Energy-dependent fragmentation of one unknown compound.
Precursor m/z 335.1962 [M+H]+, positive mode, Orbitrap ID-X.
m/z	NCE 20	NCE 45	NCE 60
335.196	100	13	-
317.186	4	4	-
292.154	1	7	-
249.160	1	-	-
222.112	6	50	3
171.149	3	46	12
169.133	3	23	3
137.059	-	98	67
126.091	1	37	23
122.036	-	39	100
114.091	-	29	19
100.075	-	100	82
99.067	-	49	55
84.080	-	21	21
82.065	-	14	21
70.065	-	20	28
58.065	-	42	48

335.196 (C18H27N2O4+) is most intense at low collision energy but is overtaken by 122.036 (C7H6O2+) at high collision energy.
Assigned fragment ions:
222.112 C12H16NO3+, 171.149 C9H19N2O+, 169.133 C9H17N2O+, 137.059 C8H9O2+, 126.091 C7H12NO+, 122.036 C7H6O2+, 114.091 C6H12NO+, 100.075 C5H10NO+
Provide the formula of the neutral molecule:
C18H26N2O4
Structure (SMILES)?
C(=O)(COc1ccccc1OC)N1CCCN(C2CCOC2)CC1
